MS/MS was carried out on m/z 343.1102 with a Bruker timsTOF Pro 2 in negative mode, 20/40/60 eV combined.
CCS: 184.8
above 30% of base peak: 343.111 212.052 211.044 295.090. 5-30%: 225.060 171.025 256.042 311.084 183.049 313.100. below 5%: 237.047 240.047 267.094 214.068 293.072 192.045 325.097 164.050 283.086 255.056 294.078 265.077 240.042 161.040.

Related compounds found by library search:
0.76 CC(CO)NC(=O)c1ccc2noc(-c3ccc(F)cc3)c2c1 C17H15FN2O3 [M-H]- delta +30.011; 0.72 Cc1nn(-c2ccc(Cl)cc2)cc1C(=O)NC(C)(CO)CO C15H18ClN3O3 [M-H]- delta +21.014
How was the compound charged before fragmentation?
[M-H]-
Which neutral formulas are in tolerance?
C18H17FN2O4 (+0.7 ppm), C15H22Cl2N4O (+1.2 ppm), C12H24O9S (+9.8 ppm); 83 CHNOPSFCl formulas within 10 ppm
Formula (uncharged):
C18H17FN2O4
Which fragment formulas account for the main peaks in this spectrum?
311.084 C17H12FN2O3-, 295.090 C17H12FN2O2-, 212.052 C13H7FNO-
Number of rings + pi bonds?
11
Resolved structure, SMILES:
CC(CO)(CO)NC(=O)c1ccc2noc(-c3ccc(F)cc3)c2c1
